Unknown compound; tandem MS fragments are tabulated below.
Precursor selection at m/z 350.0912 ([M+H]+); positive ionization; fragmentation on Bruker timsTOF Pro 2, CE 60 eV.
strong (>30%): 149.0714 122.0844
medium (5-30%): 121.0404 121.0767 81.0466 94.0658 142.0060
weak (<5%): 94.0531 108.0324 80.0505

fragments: 149.0714 C8H9N2O+; 142.0060 C6H5ClNO+; 122.0844 C7H10N2+; 121.0767 C7H9N2+; 121.0404 C6H5N2O+; 94.0531 C5H6N2+; 81.0466 C4H5N2+
formula: C16H16ClN3O4
groups: carboxylic acid, amide, benzene ring, pyrazole, aryl chloride
smiles: C1CCc2c(C(=O)Nc3ccc(OCC(=O)O)c(Cl)c3)cnn2C1
